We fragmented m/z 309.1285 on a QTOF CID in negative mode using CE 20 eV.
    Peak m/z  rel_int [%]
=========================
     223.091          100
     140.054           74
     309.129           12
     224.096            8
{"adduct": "[M-H]-", "formula": "C15H22N2O3S", "rdbe": "6", "smiles": "CC(CN(C(=O)c1cnc(C(C)(C)C)s1)C1CC1)C(=O)O"}
